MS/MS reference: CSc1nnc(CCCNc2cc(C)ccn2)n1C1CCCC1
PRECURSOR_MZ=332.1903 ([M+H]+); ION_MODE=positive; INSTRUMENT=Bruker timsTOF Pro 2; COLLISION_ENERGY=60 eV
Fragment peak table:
156.060	100 (C6H10N3S+)
141.036	46 (C5H7N3S+)
140.028	9 (C5H6N3S+)
135.092	4 (C8H11N2+)
128.028	23 (C4H6N3S+)
110.072	18
109.077	24 (C6H9N2+)
109.064	7
108.056	8
92.050	17 (C6H6N+)
89.017	21
74.006	7
